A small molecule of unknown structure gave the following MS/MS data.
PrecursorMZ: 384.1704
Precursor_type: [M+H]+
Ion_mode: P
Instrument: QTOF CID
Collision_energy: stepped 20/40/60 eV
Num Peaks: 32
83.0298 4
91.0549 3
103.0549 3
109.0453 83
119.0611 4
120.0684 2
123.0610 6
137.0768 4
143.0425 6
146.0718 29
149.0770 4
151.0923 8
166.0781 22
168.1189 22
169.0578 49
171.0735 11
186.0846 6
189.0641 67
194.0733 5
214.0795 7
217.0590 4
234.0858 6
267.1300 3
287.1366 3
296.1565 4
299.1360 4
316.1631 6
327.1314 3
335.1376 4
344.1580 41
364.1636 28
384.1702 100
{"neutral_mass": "383.1621", "precursor_ion": "C19H22F4N3O+", "fragments": "344.1580 C19H20F2N3O+, 146.0718 C8H8N3+, 109.0453 C7H6F+", "diagnostic_ions": "109.0453 = fluorobenzyl", "formula": "C19H21F4N3O", "rdbe": "9", "groups": "amide, benzene ring, pyrazole, trifluoromethyl, aryl fluoride", "smiles": "CC(C)(CNC(=O)C1CCc2[nH]nc(C(F)(F)F)c2C1)c1cccc(F)c1"}
